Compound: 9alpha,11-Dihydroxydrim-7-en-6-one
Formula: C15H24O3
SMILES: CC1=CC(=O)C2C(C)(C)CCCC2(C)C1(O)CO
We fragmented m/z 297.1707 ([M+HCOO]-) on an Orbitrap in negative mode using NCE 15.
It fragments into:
297.1692 ... 18; 251.1641 ... 15 C15H23O3-
221.1539 ... 19 C14H21O2-; 219.1382 ... 12 C14H19O2-
191.1437 ... 2 C13H19O-; 44.9979 ... 100
